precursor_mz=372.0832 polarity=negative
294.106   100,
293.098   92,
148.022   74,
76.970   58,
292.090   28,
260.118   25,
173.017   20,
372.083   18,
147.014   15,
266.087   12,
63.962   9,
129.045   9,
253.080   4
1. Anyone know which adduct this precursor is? [M-H]-
2. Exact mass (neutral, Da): 373.0919
3. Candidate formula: C18H19N3O2S2
4. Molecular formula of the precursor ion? C18H18N3O2S2-
5. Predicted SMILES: CCCc1cc(-c2nc(-c3ccc(NS(C)(=O)=O)cc3)cs2)ccn1
6. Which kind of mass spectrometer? Orbitrap ID-X
7. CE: 45% (normalized)
